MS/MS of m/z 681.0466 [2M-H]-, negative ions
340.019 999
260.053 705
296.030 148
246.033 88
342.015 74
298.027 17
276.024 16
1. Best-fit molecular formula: C15H10ClF2NO4
2. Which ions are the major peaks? 340.019 C15H9ClF2NO4-, 296.030 C14H9ClF2NO2-, 260.053 C14H8F2NO2-, 246.033 C13H9ClNO2-
3. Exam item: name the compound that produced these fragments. 2-chloro-5-[3-(difluoromethoxy)benzamido]benzoic acid
4. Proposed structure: O=C(Nc1ccc(Cl)c(C(=O)O)c1)c1cccc(OC(F)F)c1
5. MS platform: Bruker timsTOF Pro 2
6. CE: 40 eV
7. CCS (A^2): 237.5
